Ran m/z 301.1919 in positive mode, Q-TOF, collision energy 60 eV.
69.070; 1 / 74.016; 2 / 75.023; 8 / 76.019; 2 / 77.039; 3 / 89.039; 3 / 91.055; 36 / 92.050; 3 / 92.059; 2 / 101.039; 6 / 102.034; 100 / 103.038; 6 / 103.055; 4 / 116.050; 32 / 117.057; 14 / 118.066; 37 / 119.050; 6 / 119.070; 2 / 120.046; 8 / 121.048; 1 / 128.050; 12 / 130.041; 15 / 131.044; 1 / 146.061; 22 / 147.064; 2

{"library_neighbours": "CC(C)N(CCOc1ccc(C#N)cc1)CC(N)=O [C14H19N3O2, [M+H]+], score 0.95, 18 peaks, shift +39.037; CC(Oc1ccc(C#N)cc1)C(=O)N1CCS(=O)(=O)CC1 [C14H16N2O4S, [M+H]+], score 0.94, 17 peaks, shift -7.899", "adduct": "[M+H]+", "neutral_mass": "300.1838", "formula": "C18H24N2O2", "precursor_ion": "C18H25N2O2+", "fragments": "118.066 C8H8N+; 102.034 C7H4N+; 91.055 C7H7+", "name": "2-(3-cyanophenoxy)-N-(1,4-dimethylcyclohexyl)propanamide", "smiles": "c1c(C#N)cccc1OC(C)C(=O)NC1(C)CCC(C)CC1"}
